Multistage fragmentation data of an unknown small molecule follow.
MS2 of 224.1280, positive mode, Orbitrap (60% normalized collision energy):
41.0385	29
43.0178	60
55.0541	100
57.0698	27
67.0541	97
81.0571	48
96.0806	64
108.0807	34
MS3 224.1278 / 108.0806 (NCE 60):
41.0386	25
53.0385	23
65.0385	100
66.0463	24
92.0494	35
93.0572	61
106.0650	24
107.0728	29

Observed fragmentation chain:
C12H18NO3+, minus C5H8O3 gives C7H10N+
Precursor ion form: [M+H]+. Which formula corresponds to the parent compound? C12H17NO3. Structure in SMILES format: Cc1cc(C(=O)O)c(C)n1C1CCOCC1.
